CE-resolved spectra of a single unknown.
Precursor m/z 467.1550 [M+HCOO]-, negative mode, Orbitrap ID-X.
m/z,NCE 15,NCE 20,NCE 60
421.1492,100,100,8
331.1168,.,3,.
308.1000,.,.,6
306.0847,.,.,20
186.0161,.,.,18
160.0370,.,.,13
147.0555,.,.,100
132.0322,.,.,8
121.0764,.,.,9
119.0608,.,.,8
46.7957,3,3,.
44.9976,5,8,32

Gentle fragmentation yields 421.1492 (C20H20F3N4O3-) as the main ion, while stronger fragmentation makes 147.0555 (C8H7N2O-) the main ion.
Empirical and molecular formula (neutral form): C20H21F3N4O3
Proposed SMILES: O=C(Cn1nc(C(=O)N2CCOCC2)cc1C1CC1)Nc1cccc(C(F)(F)F)c1
